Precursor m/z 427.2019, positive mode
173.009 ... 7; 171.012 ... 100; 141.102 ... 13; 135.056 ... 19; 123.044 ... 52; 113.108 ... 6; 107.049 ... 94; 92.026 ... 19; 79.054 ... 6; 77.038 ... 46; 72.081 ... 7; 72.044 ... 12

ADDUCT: [M+H]+
NEUTRAL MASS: 426.1937
CANDIDATE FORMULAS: C19H30N4O5S (+2.2 ppm), C17H27FN8O2S (-3.6 ppm), C12H30F3N6O5P (-5.0 ppm); 136 CHNOPSFCl formulas within 10 ppm
FORMULA: C19H30N4O5S
FRAGMENTS: 171.012 C7H7O3S+; 141.102 C7H13N2O+; 135.056 C7H7N2O+; 107.049 C7H7O+; 77.038 C6H5+
NAME: (2S)-2-(4-methoxybenzenesulfonamido)-3-methyl-N-[2-(4-methyl-3-oxopiperazin-1-yl)ethyl]butanamide
SMILES: O(C)c1ccc(S(=O)(=O)NC(C(=O)NCCN2CCN(C)C(=O)C2)C(C)C)cc1
INSTRUMENT: Bruker timsTOF Pro 2
COLLISION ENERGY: 60 eV
CCS: 200.0
